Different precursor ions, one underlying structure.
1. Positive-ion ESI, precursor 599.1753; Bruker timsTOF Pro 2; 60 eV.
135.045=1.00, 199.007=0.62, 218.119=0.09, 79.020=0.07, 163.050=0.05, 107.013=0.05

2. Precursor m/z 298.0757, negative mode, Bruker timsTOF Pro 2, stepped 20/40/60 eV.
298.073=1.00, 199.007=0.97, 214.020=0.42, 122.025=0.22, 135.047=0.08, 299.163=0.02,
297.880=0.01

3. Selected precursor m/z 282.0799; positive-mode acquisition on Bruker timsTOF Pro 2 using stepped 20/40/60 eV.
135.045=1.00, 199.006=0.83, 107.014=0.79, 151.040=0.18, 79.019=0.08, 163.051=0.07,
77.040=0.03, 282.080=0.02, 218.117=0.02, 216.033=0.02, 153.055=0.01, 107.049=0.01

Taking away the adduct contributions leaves 299.0840 from 599.1753 as [2M+H]+, 299.0830 from 298.0757 as [M-H]-, 299.0832 from 282.0799 as [M+H-H2O]+.
FORMULA	C13H17NO5S
FRAGMENTS	from the [M+H-H2O]+ precursor, 199.006 C8H7O4S+, 135.045 C8H7O2+, 107.014 C6H3O2+, 79.019 C5H3O+, 77.040 C6H5+
SMILES	O=S(=O)(NCC1(O)CCC1)c1ccc2c(c1)OCCO2
